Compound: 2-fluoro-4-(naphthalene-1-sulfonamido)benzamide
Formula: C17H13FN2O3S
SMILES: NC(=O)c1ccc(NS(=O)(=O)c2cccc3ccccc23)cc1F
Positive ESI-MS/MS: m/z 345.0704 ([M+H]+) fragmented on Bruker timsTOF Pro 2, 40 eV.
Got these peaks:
TALL (>30%): m/z 127.055 [C10H7+],137.028,154.054
MEDIUM (5-30%): m/z 110.017,125.051 [C6H6FN2+],143.049,202.033
SHORT (<5%): m/z 109.032,153.046 [C7H6FN2O+],174.038,191.018,328.042 [C17H11FNO3S+]
CCS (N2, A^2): 180.6
